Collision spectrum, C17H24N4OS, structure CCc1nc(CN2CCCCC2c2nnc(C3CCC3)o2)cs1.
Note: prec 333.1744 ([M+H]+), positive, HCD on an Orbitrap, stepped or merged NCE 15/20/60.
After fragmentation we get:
big peaks [above 30% of base peak]:
126.037 [C6H8NS+]; 209.111 [C11H17N2S+]
mid-size peaks [5-30%]:
70.995; 144.047
small peaks [below 5%]:
82.065 [C5H8N+]; 333.175 [C17H25N4OS+]
